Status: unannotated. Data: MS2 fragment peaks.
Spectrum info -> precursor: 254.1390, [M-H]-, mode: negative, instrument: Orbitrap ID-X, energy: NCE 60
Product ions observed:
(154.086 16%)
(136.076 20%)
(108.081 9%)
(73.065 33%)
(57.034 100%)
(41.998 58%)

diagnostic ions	41.998 = cyanate
formula	C13H21NO4
smiles	C=CCC1(C(=O)O)CCCN1C(=O)OC(C)(C)C
